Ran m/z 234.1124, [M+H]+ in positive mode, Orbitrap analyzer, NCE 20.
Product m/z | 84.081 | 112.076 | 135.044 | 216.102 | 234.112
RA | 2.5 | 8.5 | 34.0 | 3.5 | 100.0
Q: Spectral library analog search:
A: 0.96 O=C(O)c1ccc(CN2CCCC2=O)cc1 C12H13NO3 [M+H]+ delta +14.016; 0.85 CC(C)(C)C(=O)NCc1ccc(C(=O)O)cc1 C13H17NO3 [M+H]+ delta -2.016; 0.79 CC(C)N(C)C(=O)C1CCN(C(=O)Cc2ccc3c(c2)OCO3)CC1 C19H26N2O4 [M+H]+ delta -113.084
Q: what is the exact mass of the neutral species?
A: 233.1052
Q: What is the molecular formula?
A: C13H15NO3
Q: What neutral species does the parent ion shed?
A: H2O (water) to 216.102
Q: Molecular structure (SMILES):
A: O=C(O)c1ccc(CN2CCCCC2=O)cc1
Q: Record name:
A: 4-[(2-oxopiperidin-1-yl)methyl]benzoic acid
